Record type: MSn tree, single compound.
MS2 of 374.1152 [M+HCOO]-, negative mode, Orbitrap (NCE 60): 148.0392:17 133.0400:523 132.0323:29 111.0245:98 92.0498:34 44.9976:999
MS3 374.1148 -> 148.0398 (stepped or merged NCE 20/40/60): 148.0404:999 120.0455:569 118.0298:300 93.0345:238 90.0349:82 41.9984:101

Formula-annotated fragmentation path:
C18H17FN3O5- -(C10H11FN2O3)-> C8H6NO2-
{"formula": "C17H16FN3O3", "smiles": "Fc1ccccc1OCC(=O)NCCn1cc(-c2ccoc2)cn1"}
